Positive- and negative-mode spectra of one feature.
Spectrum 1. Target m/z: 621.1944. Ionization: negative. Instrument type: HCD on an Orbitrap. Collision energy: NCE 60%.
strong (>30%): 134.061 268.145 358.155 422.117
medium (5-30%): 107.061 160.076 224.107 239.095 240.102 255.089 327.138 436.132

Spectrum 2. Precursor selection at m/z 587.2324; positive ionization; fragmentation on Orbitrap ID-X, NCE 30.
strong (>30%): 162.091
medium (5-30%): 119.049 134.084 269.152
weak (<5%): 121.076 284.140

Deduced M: 586.2250 from 621.1944 as [M+Cl]-, 586.2251 from 587.2324 as [M+H]+.
{"formula": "C32H34N4O5S", "fragments": "from the [M+Cl]- precursor, 422.117 C22H20N3O4S-, 268.145 C16H18N3O-, 160.076 C10H10NO-, 134.061 C8H8NO-, 107.061 C6H7N2-", "smiles": "COc1ccc(-c2cccc(C(=O)N(C)C)c2)cc1S(=O)(=O)Nc1cccc(NCCNC(=O)c2cccc(C)c2)c1", "name": "Orexin 2 Receptor Agonist"}
